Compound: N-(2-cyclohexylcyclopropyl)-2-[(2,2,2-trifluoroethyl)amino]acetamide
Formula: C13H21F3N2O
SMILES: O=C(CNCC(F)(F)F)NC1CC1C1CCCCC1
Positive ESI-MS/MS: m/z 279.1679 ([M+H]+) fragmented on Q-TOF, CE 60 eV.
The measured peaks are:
| m/z | rel. int. | ion |
|---|---|---|
| 92.0308 | 100 | C3H4F2N+ |
| 112.0371 | 82 | C3H5F3N+ |
| 81.0699 | 38 | C6H9+ |
| 79.0545 | 25 | C6H7+ |
| 95.0859 | 4 | C7H11+ |
| 77.0383 | 4 | C6H5+ |
| 83.0852 | 3 | C6H11+ |
CCS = 165.6
